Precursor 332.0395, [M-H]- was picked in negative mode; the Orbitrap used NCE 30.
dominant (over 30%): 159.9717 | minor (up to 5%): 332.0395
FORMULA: C13H17Cl2N3OS
SMILES: S=C(NCCN1CCOCC1)Nc1ccc(Cl)c(Cl)c1
NAME: N-(3,4-dichlorophenyl)-N'-[2-(4-morpholinyl)ethyl]thiourea
